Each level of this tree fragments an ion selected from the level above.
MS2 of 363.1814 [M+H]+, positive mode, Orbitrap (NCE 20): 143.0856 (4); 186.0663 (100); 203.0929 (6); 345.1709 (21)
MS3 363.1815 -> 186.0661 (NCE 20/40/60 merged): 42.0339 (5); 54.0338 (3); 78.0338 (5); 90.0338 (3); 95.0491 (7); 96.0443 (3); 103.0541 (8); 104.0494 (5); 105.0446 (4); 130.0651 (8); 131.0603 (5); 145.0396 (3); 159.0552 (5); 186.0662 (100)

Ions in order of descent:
C21H23N4O2+ -(C11H15NO)-> C10H8N3O+
Q: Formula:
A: C21H22N4O2
Q: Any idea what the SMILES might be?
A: Cn1cc(C(=O)NCC2(C(O)c3ccccc3)CC2)c(-c2cccnc2)n1
